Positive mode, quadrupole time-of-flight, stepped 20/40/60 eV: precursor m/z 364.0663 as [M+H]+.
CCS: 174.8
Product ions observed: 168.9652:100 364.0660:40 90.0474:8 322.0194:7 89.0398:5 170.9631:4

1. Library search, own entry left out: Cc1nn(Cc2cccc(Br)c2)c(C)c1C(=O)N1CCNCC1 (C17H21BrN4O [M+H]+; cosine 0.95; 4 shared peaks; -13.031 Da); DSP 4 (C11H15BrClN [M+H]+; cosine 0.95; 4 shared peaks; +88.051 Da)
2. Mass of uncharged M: 363.0582
3. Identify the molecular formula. C16H18BrN3O2
4. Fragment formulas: 322.0194 C13H13BrN3O2+; 168.9652 C7H6Br+; 90.0474 C7H6+; 89.0398 C7H5+
5. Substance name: N-[(2-bromophenyl)methyl]-N-methyl-6-oxo-1-propyl-1,6-dihydropyridazine-3-carboxamide
6. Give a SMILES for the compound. CCCn1nc(C(=O)N(C)Cc2ccccc2Br)ccc1=O
